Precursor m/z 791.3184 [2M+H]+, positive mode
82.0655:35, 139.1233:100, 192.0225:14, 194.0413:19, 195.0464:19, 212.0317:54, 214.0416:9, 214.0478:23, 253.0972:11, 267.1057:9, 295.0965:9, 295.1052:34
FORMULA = C18H20F3N5O2
FRAGMENTS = 139.1233 C8H15N2+; 82.0655 C5H8N+
RDBE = 10
SMILES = CC(=O)N(C)C1CCN(C(=O)c2cn(-c3ccccc3C(F)(F)F)nn2)CC1
INSTRUMENT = Bruker timsTOF Pro 2
COLLISION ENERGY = 60 eV
CCS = 277.4
